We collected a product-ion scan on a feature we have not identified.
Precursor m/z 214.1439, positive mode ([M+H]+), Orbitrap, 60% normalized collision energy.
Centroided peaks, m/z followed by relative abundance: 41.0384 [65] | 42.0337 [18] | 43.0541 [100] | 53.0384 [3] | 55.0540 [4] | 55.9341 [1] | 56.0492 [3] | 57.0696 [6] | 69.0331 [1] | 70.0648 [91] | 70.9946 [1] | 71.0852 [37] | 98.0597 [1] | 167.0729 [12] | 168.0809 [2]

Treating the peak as [M+H]+ leaves a neutral of 214.1439 - 1.0073 = 213.1366 Da.
Nothing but C11H19NO3 fits inside 5 ppm (+0.6 ppm off, RDBE 3).
Main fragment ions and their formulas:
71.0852 C5H11+, loss of C6H9NO3
70.0648 C4H8N+, loss of C7H12O3
57.0696 C4H9+, loss of C7H11NO3; butyl cation
56.0492 C3H6N+, loss of C8H14O3
55.0540 C4H7+, loss of C7H13NO3
53.0384 C4H5+, loss of C7H15NO3
43.0541 C3H7+, loss of C8H13NO3
42.0337 C2H4N+, loss of C9H16O3
41.0384 C3H5+, loss of C8H15NO3
Best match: 1-(2,3-dimethylbutanamido)cyclobutane-1-carboxylic acid (C11H19NO3), SMILES CC(C)C(C)C(=O)NC1(C(=O)O)CCC1
Alternative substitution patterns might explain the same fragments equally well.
